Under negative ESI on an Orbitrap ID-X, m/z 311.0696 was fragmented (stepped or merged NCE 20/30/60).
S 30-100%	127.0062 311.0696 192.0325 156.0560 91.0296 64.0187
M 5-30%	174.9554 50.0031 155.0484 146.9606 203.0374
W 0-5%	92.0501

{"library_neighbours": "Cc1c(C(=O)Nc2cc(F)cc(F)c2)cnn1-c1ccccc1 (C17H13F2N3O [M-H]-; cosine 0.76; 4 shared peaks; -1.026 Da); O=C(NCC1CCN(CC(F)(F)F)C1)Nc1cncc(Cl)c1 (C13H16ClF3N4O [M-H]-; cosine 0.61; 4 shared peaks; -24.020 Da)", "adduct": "[M-H]-", "candidate_formulas": "C11H18FO7P (-1.7 ppm), C7H14F5N4O2P (-1.8 ppm), C13H19ClF2O2S (+2.1 ppm), C16H13ClN4O (-2.9 ppm), C11H10F2N6O3 (-4.4 ppm); 36 CHNOPSFCl formulas within 5 ppm", "formula": "C16H13ClN4O", "fragments": "192.0325 C9H7ClN3-; 156.0560 C9H6N3-; 155.0484 C9H5N3-; 92.0501 C6H6N-; 91.0296 C5H3N2-; 64.0187 C4H2N-", "groups": "amide, benzene ring, pyridine, pyrazole, aryl chloride", "smiles": "Cc1c(C(=O)Nc2ccccc2)cnn1-c1cccnc1Cl"}
